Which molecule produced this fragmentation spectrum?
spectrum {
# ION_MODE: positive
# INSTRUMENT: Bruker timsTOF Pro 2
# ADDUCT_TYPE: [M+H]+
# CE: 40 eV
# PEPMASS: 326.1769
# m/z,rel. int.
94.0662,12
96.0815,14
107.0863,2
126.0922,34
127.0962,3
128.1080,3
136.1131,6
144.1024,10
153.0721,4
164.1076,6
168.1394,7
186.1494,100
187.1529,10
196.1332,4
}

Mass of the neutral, [M+H]+ basis: 326.1769 - 1.0073 = 325.1696 Da
Of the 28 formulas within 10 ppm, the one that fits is C17H24FNO4 (+2.1 ppm, RDBE 6).
Main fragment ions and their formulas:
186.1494 C10H20NO2+, loss of C7H5FO2
168.1394 C10H18NO+, loss of C7H7FO3
144.1024 C7H14NO2+, loss of C10H11FO2
126.0922 C7H12NO+, loss of C10H13FO3
96.0815 C6H10N+, loss of C11H15FO4
Result: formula C17H24FNO4, SMILES COCC1(O)CCN(C(=O)C(C)(C)Oc2ccc(F)cc2)CC1
